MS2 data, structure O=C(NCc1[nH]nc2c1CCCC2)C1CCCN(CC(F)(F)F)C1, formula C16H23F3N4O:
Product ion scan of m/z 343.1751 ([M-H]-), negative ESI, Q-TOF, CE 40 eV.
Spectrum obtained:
+++ [over 30%]: 149.0724 [C8H9N2O-] / 169.0786 [C8H10FN2O-] / 189.0847 [C8H11F2N2O-]
++ [5 to 30%]: 121.0778
+ [up to 5%]: 190.0839
